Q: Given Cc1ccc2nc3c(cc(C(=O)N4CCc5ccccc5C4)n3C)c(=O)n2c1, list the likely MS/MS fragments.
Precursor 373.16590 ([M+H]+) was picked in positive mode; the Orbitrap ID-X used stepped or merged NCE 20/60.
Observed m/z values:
mz <- c(373.16592, 160.07561, 142.06502, 214.09738, 117.06975, 143.06024, 213.08974, 269.10326)
intensity <- c(100, 22, 21, 13, 11, 10, 10, 9)
